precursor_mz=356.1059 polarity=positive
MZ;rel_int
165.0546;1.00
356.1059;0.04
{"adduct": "[M+H]+", "formula": "C18H17N3O3S", "smiles": "COc1cccc(OC)c1C(=O)Nc1nnc(-c2ccccc2C)s1", "instrument": "Orbitrap ID-X", "collision_energy": "NCE 30"}
